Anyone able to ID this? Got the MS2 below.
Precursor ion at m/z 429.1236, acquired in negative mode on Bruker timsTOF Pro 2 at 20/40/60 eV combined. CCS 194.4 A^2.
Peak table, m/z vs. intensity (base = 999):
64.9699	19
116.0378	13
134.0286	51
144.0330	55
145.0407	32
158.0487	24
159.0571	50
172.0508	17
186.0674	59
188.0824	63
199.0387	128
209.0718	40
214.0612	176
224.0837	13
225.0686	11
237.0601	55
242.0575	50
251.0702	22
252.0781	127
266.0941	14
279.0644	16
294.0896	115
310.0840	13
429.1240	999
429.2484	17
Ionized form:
[M-H]-
What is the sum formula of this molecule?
C20H22N4O5S
Give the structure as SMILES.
Cc1oc(C(=O)N(C)Cc2nc3ccccc3c(=O)[nH]2)cc1S(=O)(=O)N1CCCC1
